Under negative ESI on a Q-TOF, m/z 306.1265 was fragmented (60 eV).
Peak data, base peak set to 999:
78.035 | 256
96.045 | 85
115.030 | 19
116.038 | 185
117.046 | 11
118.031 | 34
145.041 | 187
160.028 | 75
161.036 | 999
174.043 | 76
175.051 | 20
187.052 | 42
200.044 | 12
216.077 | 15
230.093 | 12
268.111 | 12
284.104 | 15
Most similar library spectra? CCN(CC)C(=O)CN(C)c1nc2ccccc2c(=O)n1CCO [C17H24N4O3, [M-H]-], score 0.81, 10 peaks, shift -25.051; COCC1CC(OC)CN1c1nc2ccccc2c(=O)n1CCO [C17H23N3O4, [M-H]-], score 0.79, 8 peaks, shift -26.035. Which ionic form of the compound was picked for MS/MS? [M-H]-. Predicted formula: C15H18FN3O3. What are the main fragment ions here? 145.041 C8H5N2O-; 116.038 C7H4N2-; 78.035 C5H4N-. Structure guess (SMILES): O=c1c2ccccc2nc(N2CCC(F)(CO)C2)n1CCO.
